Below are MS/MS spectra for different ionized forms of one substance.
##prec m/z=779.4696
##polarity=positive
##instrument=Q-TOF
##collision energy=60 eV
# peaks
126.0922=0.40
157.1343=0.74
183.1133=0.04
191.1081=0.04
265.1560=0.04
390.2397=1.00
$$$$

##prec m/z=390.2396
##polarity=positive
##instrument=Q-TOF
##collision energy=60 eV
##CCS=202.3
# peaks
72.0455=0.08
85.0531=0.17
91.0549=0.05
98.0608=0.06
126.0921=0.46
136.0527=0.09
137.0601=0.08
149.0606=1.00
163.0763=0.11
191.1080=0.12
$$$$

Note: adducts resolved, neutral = 389.2312 from 779.4696 as [2M+H]+, 389.2323 from 390.2396 as [M+H]+.
Question: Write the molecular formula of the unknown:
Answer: C21H31N3O4
Question: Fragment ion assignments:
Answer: from the [M+H]+ precursor, 191.1080 C12H15O2+, 163.0763 C10H11O2+, 149.0606 C9H9O2+, 126.0921 C7H12NO+, 85.0531 C4H7NO+
Question: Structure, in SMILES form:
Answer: CN(C(=O)NCC(C)(C)c1ccc2c(c1)OCCO2)C1CCN2CCOC1C2
